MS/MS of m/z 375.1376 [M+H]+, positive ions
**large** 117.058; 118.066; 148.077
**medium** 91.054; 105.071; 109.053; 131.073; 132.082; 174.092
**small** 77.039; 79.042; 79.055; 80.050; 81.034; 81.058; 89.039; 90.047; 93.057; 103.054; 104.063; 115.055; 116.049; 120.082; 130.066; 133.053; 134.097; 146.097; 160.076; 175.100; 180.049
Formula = C19H22N2O4S
Precursor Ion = C19H23N2O4S+
Fragments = 174.092 C11H12NO+; 148.077 C9H10NO+; 132.082 C9H10N+; 118.066 C8H8N+; 117.058 C8H7N+
Rdbe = 10
Groups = amide; aniline nitrogen; sulfonamide; benzene ring
Name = 1-acetyl-N-(3-ethoxyphenyl)-2-methyl-2,3-dihydro-1H-indole-5-sulfonamide
Smiles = CCOc1cccc(NS(=O)(=O)c2ccc3c(c2)CC(C)N3C(C)=O)c1
Instrument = Bruker timsTOF Pro 2
Collision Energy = 60 eV
Ccs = 194.2
